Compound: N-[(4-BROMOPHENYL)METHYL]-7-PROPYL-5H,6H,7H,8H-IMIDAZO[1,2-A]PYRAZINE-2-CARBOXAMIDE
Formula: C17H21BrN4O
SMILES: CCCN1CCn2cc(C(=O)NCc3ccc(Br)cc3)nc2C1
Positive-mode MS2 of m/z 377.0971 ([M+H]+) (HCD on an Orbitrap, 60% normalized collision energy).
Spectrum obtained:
large (30-100%): m/z 168.965
medium (5-30%): m/z 192.113	150.066	122.071	98.096	95.060	90.046
small (0-5%): m/z 107.060	89.039	79.029	72.081	70.065	52.018
